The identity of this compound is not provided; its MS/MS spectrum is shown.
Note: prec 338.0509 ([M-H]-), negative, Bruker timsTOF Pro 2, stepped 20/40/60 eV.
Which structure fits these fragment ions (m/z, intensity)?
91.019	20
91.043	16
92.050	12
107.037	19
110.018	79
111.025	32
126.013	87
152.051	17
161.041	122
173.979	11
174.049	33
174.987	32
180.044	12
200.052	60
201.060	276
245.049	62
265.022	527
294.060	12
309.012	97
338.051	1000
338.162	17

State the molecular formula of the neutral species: C15H14FNO5S. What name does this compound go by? 4-(3-ethoxy-4-fluorobenzenesulfonamido)benzoic acid. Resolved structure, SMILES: CCOc1cc(S(=O)(=O)Nc2ccc(C(=O)O)cc2)ccc1F.
